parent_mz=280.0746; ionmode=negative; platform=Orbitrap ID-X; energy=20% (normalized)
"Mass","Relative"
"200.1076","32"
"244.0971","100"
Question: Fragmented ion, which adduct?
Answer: [M+Cl]-
Question: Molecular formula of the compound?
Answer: C14H15NO3
Question: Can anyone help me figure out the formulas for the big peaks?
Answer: 244.0971 C14H14NO3-; 200.1076 C13H14NO-
Question: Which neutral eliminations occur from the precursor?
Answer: ClH (hydrogen chloride) to 244.0971
Question: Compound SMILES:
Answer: Cc1ccc(NC(=O)C2CC=CC2)cc1C(=O)O
